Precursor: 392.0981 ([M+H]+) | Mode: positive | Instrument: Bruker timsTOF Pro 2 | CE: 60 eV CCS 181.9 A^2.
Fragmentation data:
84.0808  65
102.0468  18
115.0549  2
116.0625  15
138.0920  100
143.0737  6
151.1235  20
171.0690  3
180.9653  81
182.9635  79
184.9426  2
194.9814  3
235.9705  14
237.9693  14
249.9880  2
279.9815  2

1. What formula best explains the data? C18H22BrN3O2
2. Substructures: amide; secondary amine; benzene ring; pyrrolidine; aryl bromide
3. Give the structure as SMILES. CNCC1CCCN1C(=O)CCc1ncc(-c2ccccc2Br)o1
